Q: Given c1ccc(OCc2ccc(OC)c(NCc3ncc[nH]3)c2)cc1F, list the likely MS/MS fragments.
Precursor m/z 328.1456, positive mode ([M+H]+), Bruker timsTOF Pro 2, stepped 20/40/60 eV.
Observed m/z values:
81.0448:25 122.0604:55 136.0763:47 185.0956:16 200.0827:23 201.0901:31 216.1141:100 248.1086:70
CCS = 171.7
